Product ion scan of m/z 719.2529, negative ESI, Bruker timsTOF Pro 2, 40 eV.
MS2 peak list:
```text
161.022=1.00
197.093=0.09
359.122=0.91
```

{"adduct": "[2M-H]-", "neutral_mass": "360.1297", "formula": "C16H19F3N2O4", "fragments": "359.122 C16H18F3N2O4-; 197.093 C9H13N2O3-; 161.022 C7H4F3O-", "smiles": "O=C(CN1CCCC1C(=O)O)NCCOc1ccc(C(F)(F)F)cc1", "name": "1-[({2-[4-(trifluoromethyl)phenoxy]ethyl}carbamoyl)methyl]pyrrolidine-2-carboxylic acid"}
